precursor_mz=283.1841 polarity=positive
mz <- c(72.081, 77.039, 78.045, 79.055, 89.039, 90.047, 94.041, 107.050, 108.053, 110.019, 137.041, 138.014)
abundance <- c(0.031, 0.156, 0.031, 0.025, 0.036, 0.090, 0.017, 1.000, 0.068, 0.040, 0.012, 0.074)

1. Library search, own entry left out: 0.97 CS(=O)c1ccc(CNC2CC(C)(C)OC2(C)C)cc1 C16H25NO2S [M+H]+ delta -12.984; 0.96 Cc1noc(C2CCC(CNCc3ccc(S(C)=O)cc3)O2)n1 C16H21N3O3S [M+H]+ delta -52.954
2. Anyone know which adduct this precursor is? [M+H]+
3. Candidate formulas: C15H26N2OS (+0.8 ppm), C13H28FO3P (+2.9 ppm), C15H23FN2O2 (+8.7 ppm), C17H24F2O (-9.6 ppm); 14 CHNOPSFCl formulas within 10 ppm
4. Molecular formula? C15H26N2OS
5. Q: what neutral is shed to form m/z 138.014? C8H21N2
6. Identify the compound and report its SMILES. CC(C)C(CNCc1ccc(S(C)=O)cc1)N(C)C
7. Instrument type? Bruker timsTOF Pro 2
8. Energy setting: 60 eV
9. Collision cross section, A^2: 168.4
